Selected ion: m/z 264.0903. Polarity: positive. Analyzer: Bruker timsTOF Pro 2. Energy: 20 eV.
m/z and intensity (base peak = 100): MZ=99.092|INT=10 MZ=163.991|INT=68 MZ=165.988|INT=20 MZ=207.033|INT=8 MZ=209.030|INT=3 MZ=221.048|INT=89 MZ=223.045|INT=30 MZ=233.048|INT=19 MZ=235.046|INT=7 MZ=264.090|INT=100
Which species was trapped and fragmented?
[M+H]+
Determine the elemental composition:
C13H14ClN3O
What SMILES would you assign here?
CN1CCN(C(=O)c2ccc(Cl)c(C#N)c2)CC1
